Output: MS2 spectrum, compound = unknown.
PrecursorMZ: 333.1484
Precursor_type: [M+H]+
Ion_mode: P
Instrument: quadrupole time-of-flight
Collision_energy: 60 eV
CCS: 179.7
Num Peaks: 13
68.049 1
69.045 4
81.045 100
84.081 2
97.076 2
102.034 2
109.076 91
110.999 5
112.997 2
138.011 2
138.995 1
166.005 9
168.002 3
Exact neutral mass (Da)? 332.1404
What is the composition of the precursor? C17H22ClN4O+
Which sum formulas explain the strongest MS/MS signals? 166.005 C8H5ClNO+; 110.999 C6H4Cl+; 109.076 C6H9N2+; 81.045 C4H5N2+; 69.045 C3H5N2+
Give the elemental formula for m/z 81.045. C4H5N2+
From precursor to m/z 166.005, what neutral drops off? C9H17N3
Identify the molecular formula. C17H21ClN4O
Determine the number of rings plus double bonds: 9
Contained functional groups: amide; aniline nitrogen; benzene ring; pyrrolidine; imidazole; aryl chloride
Proposed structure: CCn1ccnc1CNc1ccc(Cl)cc1C(=O)N1CCCC1
